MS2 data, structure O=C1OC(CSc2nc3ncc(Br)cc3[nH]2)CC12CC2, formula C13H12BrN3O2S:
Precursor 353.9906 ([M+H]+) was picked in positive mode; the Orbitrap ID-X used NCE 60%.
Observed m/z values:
43.018 / 22 = C2H3O+ | 51.023 / 4 = C4H3+ | 53.039 / 11 = C4H5+ | 55.018 / 6 = C3H3O+ | 67.054 / 8 = C5H7+ | 69.070 / 10 = C5H9+ | 77.038 / 10 = C6H5+ | 79.054 / 100 = C6H7+ | 81.070 / 9 = C6H9+ | 95.049 / 51 = C6H7O+ | 97.065 / 11 = C6H9O+ | 105.045 / 9 | 107.049 / 7 = C7H7O+ | 111.026 / 6 = C6H7S+ | 151.020 / 27 = C6H5N3S+ | 197.966 / 6 = C6H5BrN3+ | 228.930 / 6 | 229.938 / 41 = C6H5BrN3S+ | 253.938 / 5 = C8H5BrN3S+ | 267.954 / 6 = C9H7BrN3S+
